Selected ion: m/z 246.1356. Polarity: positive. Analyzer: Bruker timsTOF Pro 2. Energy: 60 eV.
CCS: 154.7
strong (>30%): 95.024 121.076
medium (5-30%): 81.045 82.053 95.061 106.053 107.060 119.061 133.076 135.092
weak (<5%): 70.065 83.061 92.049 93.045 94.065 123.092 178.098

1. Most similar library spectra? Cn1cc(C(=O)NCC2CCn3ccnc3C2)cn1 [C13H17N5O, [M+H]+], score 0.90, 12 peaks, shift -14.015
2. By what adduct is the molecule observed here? [M+H]+
3. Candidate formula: C12H15N5O
4. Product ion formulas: 121.076 C7H9N2+; 119.061 C7H7N2+; 95.024 C4H3N2O+; 82.053 C4H6N2+; 81.045 C4H5N2+
5. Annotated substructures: amide, imidazole, pyrazole
6. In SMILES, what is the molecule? O=C(NCC1CCc2nccn2C1)c1cc[nH]n1
